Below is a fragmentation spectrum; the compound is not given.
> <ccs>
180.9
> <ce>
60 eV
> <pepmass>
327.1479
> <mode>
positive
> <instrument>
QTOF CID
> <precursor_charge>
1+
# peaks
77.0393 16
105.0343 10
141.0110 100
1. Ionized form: [M+H]+
2. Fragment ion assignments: 141.0110 C7H6ClO+; 105.0343 C7H5O+; 77.0393 C6H5+
3. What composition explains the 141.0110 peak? C7H6ClO+
4. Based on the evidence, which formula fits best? C16H23ClN2O3
5. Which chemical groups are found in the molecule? amide; tertiary amine; benzene ring; morpholine; aryl chloride
6. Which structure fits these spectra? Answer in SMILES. CC(C)Oc1ccc(CN2CCOC(C)C2C(N)=O)cc1Cl
